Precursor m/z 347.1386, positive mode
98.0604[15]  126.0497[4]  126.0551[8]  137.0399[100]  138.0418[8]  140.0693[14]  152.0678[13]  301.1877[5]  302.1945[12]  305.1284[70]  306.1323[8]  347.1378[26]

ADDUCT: [M+H]+
FORMULA: C16H18F4N2O2
PRECURSOR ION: C16H19F4N2O2+
FRAGMENTS: 305.1284 C14H17F4N2O+, 137.0399 C8H6FO+, 98.0604 C5H8NO+
NEUTRAL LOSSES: C2H2O (ketene) to 305.1284
SMILES: CC(=O)N1CC(NC(=O)c2cc(F)ccc2C)CCC1C(F)(F)F
INSTRUMENT: Bruker timsTOF Pro 2
COLLISION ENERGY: 20 eV
CCS: 185.7
